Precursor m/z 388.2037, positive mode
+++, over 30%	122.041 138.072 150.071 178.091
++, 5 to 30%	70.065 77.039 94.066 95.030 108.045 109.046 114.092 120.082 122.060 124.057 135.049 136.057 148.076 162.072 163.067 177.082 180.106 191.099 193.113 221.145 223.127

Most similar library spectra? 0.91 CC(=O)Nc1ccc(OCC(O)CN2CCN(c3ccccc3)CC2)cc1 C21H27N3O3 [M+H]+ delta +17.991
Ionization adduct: [M+H]+
What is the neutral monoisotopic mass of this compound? 387.1958
Give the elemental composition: C21H26FN3O3
RDBE: 10
Proposed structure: CC(=O)Nc1ccc(OCC(O)CN2CCN(c3ccc(F)cc3)CC2)cc1
Instrument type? Bruker timsTOF Pro 2
Which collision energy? 60 eV
Collision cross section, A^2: 195.1
